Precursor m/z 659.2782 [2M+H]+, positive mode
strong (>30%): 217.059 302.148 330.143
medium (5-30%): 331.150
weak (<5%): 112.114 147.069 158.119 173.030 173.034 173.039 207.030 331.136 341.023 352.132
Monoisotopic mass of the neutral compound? 329.1351. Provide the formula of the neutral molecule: C15H18F3N3O2. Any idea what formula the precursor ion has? C30H37F6N6O4+. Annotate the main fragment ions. 330.143 C15H19F3N3O2+; 302.148 C14H19F3N3O+. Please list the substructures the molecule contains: amide, lactam, pyridine, piperazine, trifluoromethyl. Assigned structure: CC(C)CC1C(=O)NCCN1C(=O)c1ncccc1C(F)(F)F. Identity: 3-(2-methylpropyl)-4-[3-(trifluoromethyl)pyridine-2-carbonyl]piperazin-2-one. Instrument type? Bruker timsTOF Pro 2. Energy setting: stepped 20/40/60 eV. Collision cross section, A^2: 238.7.
